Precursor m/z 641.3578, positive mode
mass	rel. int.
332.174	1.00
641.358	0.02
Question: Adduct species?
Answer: [2M+Na]+
Question: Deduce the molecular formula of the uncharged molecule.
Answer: C19H23N3O
Question: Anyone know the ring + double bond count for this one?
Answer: 10
Question: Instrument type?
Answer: Bruker timsTOF Pro 2
Question: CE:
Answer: 20/40/60 eV combined
Question: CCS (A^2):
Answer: 264.9
